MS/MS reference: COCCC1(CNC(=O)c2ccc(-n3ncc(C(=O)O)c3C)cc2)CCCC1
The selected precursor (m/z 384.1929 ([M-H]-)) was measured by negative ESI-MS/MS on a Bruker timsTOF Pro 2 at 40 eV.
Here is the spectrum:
Tall: 340.2042 [C20H26N3O2-] 275.1779 157.0773 [C10H9N2-]. Medium: 92.0509 [C6H6N-] 308.1778 [C19H22N3O-] 212.0833 [C12H10N3O-].
Collision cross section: 216.4
